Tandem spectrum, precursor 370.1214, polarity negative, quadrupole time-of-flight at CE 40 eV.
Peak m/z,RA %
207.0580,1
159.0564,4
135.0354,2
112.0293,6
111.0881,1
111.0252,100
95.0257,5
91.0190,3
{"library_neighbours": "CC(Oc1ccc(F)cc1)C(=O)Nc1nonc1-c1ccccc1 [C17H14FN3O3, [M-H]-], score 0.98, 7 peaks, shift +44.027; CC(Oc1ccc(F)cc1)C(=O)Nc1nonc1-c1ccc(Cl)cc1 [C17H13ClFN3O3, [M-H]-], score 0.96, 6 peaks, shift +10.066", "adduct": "[M-H]-", "candidate_formulas": "C19H18FN3O4 (+1.5 ppm), C22H20ClF2N (+9.3 ppm), C18H26ClNO3S (-9.5 ppm); 97 CHNOPSFCl formulas within 10 ppm", "formula": "C19H18FN3O4", "fragments": "159.0564 C9H7N2O-, 111.0252 C6H4FO-, 91.0190 C6H3O-", "smiles": "CCOc1ccc(-c2nonc2NC(=O)C(C)Oc2ccccc2F)cc1"}
